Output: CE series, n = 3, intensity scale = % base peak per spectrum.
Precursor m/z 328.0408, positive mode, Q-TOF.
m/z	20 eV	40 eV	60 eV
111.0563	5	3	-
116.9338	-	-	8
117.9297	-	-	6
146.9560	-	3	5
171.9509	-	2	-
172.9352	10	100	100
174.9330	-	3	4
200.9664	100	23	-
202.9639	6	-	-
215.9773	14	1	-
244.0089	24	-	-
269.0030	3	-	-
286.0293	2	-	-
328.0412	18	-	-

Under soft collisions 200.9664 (C6H6BrN2O+) leads; under hard collisions 172.9352 (C4H2BrN2O+) leads.
1. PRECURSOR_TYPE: [M+H]+
2. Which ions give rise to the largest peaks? 244.0089 C8H11BrN3O+, 215.9773 C6H7BrN3O+, 200.9664 C6H6BrN2O+, 172.9352 C4H2BrN2O+
3. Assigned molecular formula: C11H14BrN5O2
4. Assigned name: 4-bromo-1-ethyl-N-[1-(5-methyl-1,2,4-oxadiazol-3-yl)ethyl]-1H-pyrazole-5-carboxamide
5. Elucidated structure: CCn1ncc(Br)c1C(=O)NC(C)c1noc(C)n1
